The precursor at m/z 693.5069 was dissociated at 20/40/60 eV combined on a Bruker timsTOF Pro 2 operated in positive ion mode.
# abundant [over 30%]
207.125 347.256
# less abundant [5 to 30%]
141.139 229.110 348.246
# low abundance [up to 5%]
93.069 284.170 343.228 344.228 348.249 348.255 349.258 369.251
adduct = [2M+H]+
formula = C18H30N6O
fragments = 347.256 C18H31N6O+; 207.125 C10H15N4O+; 141.139 C8H17N2+
rdbe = 7
smiles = O=C(NCCc1nnc2n1CCCCC2)N1CCN(CC2CC2)CC1
